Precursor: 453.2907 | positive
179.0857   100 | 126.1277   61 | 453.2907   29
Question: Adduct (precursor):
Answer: [M+H]+
Question: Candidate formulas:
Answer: C21H45N2O4PS (-0.8 ppm), C28H37FN2O2 (-1.1 ppm), C22H45ClN2O3S (-1.1 ppm), C31H36N2O (+1.5 ppm); 34 CHNOPSFCl formulas within 5 ppm
Question: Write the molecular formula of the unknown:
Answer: C31H36N2O
Question: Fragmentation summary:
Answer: 179.0857 C14H11+, 126.1277 C8H16N+
Question: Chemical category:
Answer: Benzenoids / Fluorenes
Question: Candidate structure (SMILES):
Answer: O=C(Nc1c(C)cc(C)cc1C)N(Cc1ccc2c(c1)Cc1ccccc1-2)C1CCCCCC1
Question: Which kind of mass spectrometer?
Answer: Orbitrap ID-X
Question: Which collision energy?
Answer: NCE 20
